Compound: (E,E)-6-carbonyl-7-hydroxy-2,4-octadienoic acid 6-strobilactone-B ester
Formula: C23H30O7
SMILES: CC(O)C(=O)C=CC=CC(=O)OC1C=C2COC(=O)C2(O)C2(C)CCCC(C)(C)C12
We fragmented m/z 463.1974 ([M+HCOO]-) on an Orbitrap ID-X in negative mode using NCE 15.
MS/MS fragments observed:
44.9978	396
125.0608	52
151.0401	105
165.0194	30
169.0507	999
417.1912	65
463.1985	36
